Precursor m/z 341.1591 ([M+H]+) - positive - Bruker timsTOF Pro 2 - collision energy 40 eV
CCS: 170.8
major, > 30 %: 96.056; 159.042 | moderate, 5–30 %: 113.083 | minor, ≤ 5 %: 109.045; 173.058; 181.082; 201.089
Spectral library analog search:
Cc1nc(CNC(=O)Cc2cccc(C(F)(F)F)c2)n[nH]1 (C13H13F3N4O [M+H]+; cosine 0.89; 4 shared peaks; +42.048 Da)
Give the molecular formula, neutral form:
C16H19F3N4O
For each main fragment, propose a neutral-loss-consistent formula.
159.042 C8H6F3+; 113.083 C4H9N4+; 96.056 C4H6N3+
What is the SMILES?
CCC(Cc1ccc(C(F)(F)F)cc1)C(=O)NC(C)c1nc[nH]n1
